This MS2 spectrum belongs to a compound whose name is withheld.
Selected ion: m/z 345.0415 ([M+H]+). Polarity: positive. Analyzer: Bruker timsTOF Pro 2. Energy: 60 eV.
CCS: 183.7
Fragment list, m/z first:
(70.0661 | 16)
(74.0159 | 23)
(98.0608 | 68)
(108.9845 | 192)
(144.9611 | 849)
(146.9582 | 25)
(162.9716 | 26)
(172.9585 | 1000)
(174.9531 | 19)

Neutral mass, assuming [M+H]+: 345.0415 - 1.0073 = 344.0342 Da.
Taking C14H14Cl2N2O4 from the 130 candidates at 10 ppm (+3.4 ppm error, RDBE 8).
Peak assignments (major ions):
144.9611 C6H3Cl2+, loss of C8H12N2O4
108.9845 C6H2Cl+, loss of C8H13ClN2O4
98.0608 C5H8NO+, loss of C9H7Cl2NO3
Possible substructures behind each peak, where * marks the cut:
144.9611 *c1ccc(Cl)c(Cl)c1
The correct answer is (1s,3s)-3-{2-[(3,4-dichlorophenyl)formamido]acetamido}cyclobutane-1-carboxylic acid, C14H14Cl2N2O4, SMILES O=C(CNC(=O)c1ccc(Cl)c(Cl)c1)NC1CC(C(=O)O)C1.
